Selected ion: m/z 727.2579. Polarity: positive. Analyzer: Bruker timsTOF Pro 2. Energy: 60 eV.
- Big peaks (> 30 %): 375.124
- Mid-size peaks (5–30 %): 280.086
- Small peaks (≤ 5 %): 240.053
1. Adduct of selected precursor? [2M+Na]+
2. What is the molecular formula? C19H17FN4O2
3. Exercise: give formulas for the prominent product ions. 280.086 C14H12FN3NaO+
4. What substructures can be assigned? amide, benzene ring, pyridine, pyrrolidine, pyrazole, aryl fluoride
5. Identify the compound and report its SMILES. O=C(c1ccn(-c2ccccc2F)n1)N1CCC(Oc2ccccn2)C1
6. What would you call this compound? 2-({1-[1-(2-fluorophenyl)-1H-pyrazole-3-carbonyl]pyrrolidin-3-yl}oxy)pyridine
